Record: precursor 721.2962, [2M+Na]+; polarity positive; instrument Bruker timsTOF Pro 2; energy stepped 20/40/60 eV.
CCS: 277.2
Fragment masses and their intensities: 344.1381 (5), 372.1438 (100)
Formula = C19H19N5O2
Fragments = 372.1438 C19H19N5NaO2+
Rdbe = 13
Groups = amide; benzene ring; pyridine; pyrrolidine
Smiles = O=C(c1ccc2[nH]nnc2n1)N1CC(c2ccccc2)C2COCCC21
